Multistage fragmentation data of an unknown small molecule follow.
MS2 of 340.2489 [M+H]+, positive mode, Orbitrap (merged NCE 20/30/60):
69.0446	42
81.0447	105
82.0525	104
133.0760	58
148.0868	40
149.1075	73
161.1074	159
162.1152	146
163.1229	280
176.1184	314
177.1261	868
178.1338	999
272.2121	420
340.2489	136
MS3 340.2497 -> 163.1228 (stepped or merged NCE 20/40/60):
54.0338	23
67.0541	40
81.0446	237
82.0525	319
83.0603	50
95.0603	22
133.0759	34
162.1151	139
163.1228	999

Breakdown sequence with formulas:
C20H30N5+ -(C10H15N3)-> C10H15N2+
Which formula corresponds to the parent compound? C20H29N5
What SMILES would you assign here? c1cc(CNC(c2ncc[nH]2)C2CCCCC2)cc(N2CCCC2)n1
